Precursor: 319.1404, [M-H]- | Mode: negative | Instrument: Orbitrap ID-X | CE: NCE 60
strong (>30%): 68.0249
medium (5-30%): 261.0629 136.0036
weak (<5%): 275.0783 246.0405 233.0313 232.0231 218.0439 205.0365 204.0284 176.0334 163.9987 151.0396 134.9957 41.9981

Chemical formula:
C15H20N4O4
Determine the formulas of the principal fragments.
261.0629 C11H9N4O4-, 68.0249 C2H2N3-
Identify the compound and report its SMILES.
n1cn(NC(=O)c2cc(OCC)c(OCC)c(OCC)c2)cn1
